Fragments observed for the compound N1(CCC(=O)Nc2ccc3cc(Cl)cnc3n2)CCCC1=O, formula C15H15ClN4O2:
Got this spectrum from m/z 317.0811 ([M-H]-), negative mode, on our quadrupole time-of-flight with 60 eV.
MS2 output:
                  m/z    Relative intensity            Annotation
              82.0307                     9               C4H4NO-
              84.0457                   100               C4H6NO-
             115.0309                     7
             116.0338                     4
             178.0166                    37             C8H5ClN3-
             178.0213                    12
             202.0167                    26            C10H5ClN3-
             219.0075                    12
